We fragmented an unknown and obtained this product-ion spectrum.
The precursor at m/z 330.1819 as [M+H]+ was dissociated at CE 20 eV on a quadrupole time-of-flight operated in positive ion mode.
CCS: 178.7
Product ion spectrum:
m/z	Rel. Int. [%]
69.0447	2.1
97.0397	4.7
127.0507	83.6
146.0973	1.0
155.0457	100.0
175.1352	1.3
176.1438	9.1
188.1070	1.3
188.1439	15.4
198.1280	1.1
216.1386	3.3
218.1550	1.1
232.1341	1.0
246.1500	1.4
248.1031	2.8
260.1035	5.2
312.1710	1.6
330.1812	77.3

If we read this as [M+H]+, the neutral should be 330.1819 - 1.0073 = 329.1746 Da.
35 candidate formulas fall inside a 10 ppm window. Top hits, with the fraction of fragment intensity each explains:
C18H23N3O3 +2.1 ppm, 100%
C12H24N7O2P +5.2 ppm, 100%
C11H20FN9O2 +6.8 ppm, 100%
Candidate C18H23N3O3 preferred (+2.1 ppm, RDBE 9); candidates such as C12H24N7O2P achieve the same coverage only with more heteroatom kinds.
Reading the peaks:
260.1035 C13H14N3O3+, loss of C5H10
216.1386 C14H18NO+, loss of C4H6N2O2
188.1439 C13H18N+, loss of C5H6N2O3
176.1438 C12H18N+, loss of C6H6N2O3
155.0457 C6H7N2O3+, loss of C12H17N
127.0507 C5H7N2O2+, loss of C13H17NO
97.0397 C4H5N2O+, loss of C14H19NO2
The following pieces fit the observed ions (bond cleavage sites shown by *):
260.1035 *Cc1ccccc1N(*)C(=O)COCc1nc(C)no1
216.1386 *CC(=O)N1c2ccccc2CCC1CCC
176.1438 *N1c2ccccc2CCC1CCC
155.0457 *C(=O)COCc1nc(C)no1
These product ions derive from CCCC1CCc2ccccc2N1C(=O)COCc1nc(C)no1, molecular formula C18H23N3O3.
